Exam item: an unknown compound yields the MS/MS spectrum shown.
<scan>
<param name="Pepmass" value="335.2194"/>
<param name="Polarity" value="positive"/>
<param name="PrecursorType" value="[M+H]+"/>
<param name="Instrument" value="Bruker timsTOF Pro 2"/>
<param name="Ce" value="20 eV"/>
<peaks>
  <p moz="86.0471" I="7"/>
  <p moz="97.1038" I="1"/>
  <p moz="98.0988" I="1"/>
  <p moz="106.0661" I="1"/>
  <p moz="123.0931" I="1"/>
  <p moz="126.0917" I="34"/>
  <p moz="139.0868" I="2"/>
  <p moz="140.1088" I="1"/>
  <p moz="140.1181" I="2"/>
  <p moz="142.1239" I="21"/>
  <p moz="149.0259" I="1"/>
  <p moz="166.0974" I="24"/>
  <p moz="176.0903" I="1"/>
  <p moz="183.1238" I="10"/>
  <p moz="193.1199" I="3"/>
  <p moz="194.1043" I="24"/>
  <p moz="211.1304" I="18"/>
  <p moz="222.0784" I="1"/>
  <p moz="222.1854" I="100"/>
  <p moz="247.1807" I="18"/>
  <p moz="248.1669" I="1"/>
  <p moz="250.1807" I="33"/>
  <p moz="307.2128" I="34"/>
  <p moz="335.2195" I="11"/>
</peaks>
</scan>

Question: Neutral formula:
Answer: C16H26N6O2
Question: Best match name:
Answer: 4-(2-cyclohexylacetamido)-N-(1H-1,2,3,4-tetrazol-5-yl)cyclohexane-1-carboxamide
Question: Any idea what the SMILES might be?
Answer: O=C(CC1CCCCC1)NC1CCC(C(=O)Nc2nnn[nH]2)CC1
